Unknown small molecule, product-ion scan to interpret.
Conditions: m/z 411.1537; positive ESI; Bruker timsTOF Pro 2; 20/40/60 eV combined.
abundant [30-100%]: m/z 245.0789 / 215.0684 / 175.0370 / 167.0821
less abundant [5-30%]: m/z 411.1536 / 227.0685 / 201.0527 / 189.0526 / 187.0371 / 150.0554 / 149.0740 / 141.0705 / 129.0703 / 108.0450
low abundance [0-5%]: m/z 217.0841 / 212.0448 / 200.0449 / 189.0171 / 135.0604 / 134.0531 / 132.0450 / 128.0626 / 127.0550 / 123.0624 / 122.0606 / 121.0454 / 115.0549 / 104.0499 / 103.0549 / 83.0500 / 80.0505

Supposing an [M+H]+ ion, M works out to 411.1537 - 1.0073 = 410.1464 Da.
For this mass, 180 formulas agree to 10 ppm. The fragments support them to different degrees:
C17H22F4N2O5 -0.1 ppm, 100%
C15H19FN8O5 +0.4 ppm, 100%
C16H23N6O5P -0.8 ppm, 100%
C20H21F3N2O4 +2.6 ppm, 100%
Both C20H21F3N2O4 and C17H22F4N2O5 account for the product ions equally. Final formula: C20H21F3N2O4 (+2.6 ppm, RDBE 10).
Interpretation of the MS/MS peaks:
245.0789 C12H12F3O2+, loss of C8H10N2O2
227.0685 C12H10F3O+, loss of C8H12N2O3
215.0684 C11H10F3O+, loss of C9H12N2O3
201.0527 C10H8F3O+, loss of C10H14N2O3
189.0526 C9H8F3O+, loss of C11H14N2O3
187.0371 C9H6F3O+, loss of C11H16N2O3
175.0370 C8H6F3O+, loss of C12H16N2O3
150.0554 C8H8NO2+, loss of C12H14F3NO2
129.0703 C10H9+, loss of C10H13F3N2O4
The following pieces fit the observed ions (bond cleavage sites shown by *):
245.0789 *C1(c2cccc(OC(F)(F)F)c2)CCOCC1
150.0554 *C(=O)CCc1ccc(=O)[nH]c1
We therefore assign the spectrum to c1cc(CCC(=O)NC2(c3cccc(OC(F)(F)F)c3)CCOCC2)c[nH]c1=O, a compound of formula C20H21F3N2O4.
